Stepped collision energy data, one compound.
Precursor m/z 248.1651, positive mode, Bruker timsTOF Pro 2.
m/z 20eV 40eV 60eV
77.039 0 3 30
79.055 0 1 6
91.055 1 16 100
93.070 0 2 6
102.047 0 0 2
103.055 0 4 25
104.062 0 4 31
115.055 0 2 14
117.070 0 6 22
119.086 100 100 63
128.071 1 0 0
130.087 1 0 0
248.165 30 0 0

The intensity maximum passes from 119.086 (C9H11+) at low energy to 91.055 (C7H7+) at high energy.
1. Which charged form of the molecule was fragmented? [M+H]+
2. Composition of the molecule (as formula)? C15H21NO2
3. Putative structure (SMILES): Cc1ccc(CN2CCC(C(=O)O)CC2)cc1C
4. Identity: 1-[(3,4-dimethylphenyl)methyl]piperidine-4-carboxylic acid
